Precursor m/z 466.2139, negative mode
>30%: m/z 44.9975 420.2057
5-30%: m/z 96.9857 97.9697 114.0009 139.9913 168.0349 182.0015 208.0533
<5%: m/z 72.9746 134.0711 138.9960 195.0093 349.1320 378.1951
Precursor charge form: [M+HCOO]-
Which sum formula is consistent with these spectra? C20H31N5O3S
Ion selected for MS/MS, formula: C21H32N5O5S-
Annotated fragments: 420.2057 C20H30N5O3S-
Which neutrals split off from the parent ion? CH2O2 (formic acid from the adduct) to 420.2057
Functional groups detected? amide; piperidine; pyrrolidine; thiazole
Suggested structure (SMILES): CCCCNC(=O)C1CCN(c2nc(NC(C)=O)c(C(=O)N3CCCC3)s2)CC1
Structure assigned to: N-BUTYL-1-[4-ACETAMIDO-5-(PYRROLIDINE-1-CARBONYL)-1,3-THIAZOL-2-YL]PIPERIDINE-4-CARBOXAMIDE
Which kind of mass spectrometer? Orbitrap ID-X
CE: merged NCE 15/20/60
